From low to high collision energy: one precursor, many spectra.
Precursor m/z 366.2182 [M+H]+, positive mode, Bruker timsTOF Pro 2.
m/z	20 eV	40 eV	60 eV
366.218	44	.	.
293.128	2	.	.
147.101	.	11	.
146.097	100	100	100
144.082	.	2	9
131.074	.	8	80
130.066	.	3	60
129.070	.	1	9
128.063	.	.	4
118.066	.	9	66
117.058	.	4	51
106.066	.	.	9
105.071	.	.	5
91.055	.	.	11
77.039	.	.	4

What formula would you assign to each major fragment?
146.097 C10H12N+, 131.074 C9H9N+, 130.066 C9H8N+, 118.066 C8H8N+, 117.058 C8H7N+, 91.055 C7H7+
Deduce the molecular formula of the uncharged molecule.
C22H27N3O2
Predicted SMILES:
CCN(CC)C(=O)c1cccc(NC(=O)CN2c3ccccc3CC2C)c1
